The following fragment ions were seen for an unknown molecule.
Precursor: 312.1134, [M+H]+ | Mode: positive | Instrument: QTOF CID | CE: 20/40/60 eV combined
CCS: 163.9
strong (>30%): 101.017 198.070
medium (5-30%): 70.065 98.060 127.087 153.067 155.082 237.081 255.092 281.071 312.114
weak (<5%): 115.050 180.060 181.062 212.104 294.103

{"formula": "C12H17N5O3S", "groups": "amide; urea; pyrrolidine; thiazole", "smiles": "N1(C(=O)CNC(=O)NC)CCCC1C(=O)Nc1nccs1", "name": "1-{2-[(methylcarbamoyl)amino]acetyl}-N-(1,3-thiazol-2-yl)pyrrolidine-2-carboxamide"}
